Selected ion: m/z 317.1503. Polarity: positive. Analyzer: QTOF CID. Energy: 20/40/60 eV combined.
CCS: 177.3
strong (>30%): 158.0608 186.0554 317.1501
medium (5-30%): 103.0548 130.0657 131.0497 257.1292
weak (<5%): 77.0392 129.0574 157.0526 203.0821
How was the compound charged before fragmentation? [M+H]+. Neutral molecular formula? C17H20N2O4. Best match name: methyl 2-{[6-(furan-2-yl)-2-methylpyridin-3-yl]formamido}-2-methylbutanoate. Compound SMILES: CCC(C)(NC(=O)c1ccc(-c2ccco2)nc1C)C(=O)OC.
